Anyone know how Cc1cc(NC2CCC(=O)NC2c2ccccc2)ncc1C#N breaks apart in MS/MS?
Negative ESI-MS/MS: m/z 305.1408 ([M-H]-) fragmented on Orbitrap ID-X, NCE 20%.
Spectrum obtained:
strong (>30%): 132.0561 [C7H6N3-] 305.1400 [C18H17N4O-]
medium (5-30%): 172.0874 [C10H10N3-]
weak (<5%): 198.0666 [C11H8N3O-]
